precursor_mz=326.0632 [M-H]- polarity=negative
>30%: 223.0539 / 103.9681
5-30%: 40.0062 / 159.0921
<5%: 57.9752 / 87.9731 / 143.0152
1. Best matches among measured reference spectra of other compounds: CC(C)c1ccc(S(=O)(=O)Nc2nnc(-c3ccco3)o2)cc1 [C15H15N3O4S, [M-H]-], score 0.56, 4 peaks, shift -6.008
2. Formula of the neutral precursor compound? C13H17N3O3S2
3. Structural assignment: COCc1nnc(NS(=O)(=O)c2c(C)cc(C)cc2C)s1
4. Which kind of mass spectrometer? Orbitrap ID-X
5. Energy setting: 60% (normalized)
